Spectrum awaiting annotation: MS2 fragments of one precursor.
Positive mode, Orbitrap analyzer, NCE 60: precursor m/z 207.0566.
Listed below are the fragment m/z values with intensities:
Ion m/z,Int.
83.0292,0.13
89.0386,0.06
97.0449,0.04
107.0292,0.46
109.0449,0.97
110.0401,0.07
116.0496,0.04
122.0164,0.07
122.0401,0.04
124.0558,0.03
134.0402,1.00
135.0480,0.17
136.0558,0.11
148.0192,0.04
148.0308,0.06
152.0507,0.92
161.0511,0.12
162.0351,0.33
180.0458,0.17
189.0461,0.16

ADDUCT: [M+H]+
FORMULA: C10H7FN2O2
SMILES: O=C(O)c1cc(F)ccc1-n1ccnc1
NAME: 5-fluoro-2-(1H-imidazol-1-yl)benzoic acid
